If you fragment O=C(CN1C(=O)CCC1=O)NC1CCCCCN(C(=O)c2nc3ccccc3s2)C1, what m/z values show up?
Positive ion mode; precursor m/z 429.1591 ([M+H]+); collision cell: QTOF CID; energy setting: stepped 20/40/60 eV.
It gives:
95.0863, Intensität 7 C7H11+ | 134.0068, Intensität 13 C7H4NS+ | 136.0226, Intensität 9 C7H6NS+ | 162.0020, Intensität 46 C8H4NOS+ | 191.0285, Intensität 6 C9H7N2OS+ | 272.1224, Intensität 7 C15H18N3S+ | 273.1071, Intensität 31 C15H17N2OS+ | 429.1609, Intensität 100 C21H25N4O4S+
Ion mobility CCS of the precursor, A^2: 198.3
